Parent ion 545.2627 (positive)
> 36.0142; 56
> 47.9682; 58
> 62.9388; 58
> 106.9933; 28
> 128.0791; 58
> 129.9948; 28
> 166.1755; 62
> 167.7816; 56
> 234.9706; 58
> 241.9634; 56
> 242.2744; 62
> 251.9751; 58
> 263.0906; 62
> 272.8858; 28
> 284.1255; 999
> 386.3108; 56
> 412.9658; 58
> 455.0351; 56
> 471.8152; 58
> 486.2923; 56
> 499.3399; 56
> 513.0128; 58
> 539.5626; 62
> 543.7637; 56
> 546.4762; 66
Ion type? [2M+Na]+
Formula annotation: C15H19NO3
Instrument: Bruker timsTOF Pro 2
CE: stepped 20/40/60 eV
CCS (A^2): 268.7
